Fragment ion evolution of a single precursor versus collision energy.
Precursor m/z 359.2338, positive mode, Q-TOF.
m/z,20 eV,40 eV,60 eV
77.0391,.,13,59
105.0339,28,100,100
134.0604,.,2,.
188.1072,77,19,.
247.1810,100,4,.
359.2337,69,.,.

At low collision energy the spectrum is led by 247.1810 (C15H23N2O+); at high energy, 105.0339 (C7H5O+) takes over.
- Fragmented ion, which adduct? [M+H]+
- Key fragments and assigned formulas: 247.1810 C15H23N2O+; 188.1072 C12H14NO+; 105.0339 C7H5O+; 77.0391 C6H5+
- Assigned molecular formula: C21H30N2O3
- Translate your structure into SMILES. CCCN(C(=O)C1CCOC1C)C1CCN(C(=O)c2ccccc2)CC1
- What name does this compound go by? N-(1-benzoylpiperidin-4-yl)-2-methyl-N-propyloxolane-3-carboxamide
